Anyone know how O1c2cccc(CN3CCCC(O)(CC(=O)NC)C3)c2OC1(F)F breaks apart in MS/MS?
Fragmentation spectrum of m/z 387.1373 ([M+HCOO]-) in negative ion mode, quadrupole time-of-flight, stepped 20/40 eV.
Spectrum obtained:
171.026 (126, C8H5F2O2-), 198.036 (36), 202.087 (360, C12H12NO2-), 268.076 (47), 268.081 (37, C13H12F2NO3-), 275.138 (81, C16H17F2N2-), 341.133 (999, C16H19F2N2O4-), 387.137 (106)
